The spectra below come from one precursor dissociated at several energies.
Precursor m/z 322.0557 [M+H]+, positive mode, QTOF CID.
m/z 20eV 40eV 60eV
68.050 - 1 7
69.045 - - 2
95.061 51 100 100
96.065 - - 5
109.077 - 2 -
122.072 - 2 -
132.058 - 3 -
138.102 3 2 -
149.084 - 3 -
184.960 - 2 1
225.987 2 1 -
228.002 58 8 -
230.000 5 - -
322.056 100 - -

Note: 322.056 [C14H17BrN3O+] is the top peak at low CE, replaced by 95.061 [C5H7N2+] once the energy is high.
Deduce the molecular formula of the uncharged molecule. C14H16BrN3O
Compound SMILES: Cc1c[nH]nc1CN1CCOc2ccc(Br)cc2C1
